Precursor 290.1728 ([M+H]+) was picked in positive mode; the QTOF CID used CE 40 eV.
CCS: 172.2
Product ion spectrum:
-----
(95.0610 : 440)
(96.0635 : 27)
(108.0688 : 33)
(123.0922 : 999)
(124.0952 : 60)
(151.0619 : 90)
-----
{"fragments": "151.0619 C6H7N4O+, 123.0922 C7H11N2+, 108.0688 C6H8N2+, 95.0610 C5H7N2+", "formula": "C13H19N7O", "rdbe": "8", "smiles": "CCn1ccnc1C(C)NC(=O)c1nc2n(n1)CCCN2", "name": "N-[1-(1-ethyl-1H-imidazol-2-yl)ethyl]-4H,5H,6H,7H-[1,2,4]triazolo[1,5-a]pyrimidine-2-carboxamide"}
